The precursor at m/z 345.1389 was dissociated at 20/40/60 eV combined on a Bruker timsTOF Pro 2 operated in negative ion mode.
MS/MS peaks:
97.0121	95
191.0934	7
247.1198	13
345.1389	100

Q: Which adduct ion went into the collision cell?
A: [M-H]-
Q: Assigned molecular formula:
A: C17H22N4O2S
Q: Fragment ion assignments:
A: 247.1198 C12H15N4O2-; 191.0934 C9H11N4O-; 97.0121 C5H5S-
Q: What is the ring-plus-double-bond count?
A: 9
Q: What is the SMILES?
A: COc1nc(C)cc(N2CCC(NC(=O)c3ccc(C)s3)CC2)n1
